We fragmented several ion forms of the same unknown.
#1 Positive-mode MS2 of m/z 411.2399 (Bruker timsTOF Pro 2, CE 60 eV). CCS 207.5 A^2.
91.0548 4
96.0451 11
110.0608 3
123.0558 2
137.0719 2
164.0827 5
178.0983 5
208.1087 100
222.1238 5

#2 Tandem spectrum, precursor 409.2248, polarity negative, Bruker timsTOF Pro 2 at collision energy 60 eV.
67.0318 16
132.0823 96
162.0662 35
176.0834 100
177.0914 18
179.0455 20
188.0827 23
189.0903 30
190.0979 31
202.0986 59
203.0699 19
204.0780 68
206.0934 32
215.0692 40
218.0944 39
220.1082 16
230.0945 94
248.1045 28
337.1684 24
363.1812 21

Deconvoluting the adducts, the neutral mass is 410.2326 from 411.2399 as [M+H]+; 410.2321 from 409.2248 as [M-H]-.
formula: C23H30N4O3
fragments: from the [M+H]+ precursor, 222.1238 C11H16N3O2+, 208.1087 C10H14N3O2+, 178.0983 C9H12N3O+, 164.0827 C8H10N3O+, 91.0548 C7H7+
smiles: c1cccc(C2(CNC(=O)CCc3c(C)nc(N4CCOCC4)[nH]c3=O)CCC2)c1
name: 3-[4-methyl-2-(morpholin-4-yl)-6-oxo-1,6-dihydropyrimidin-5-yl]-N-[(1-phenylcyclobutyl)methyl]propanamide
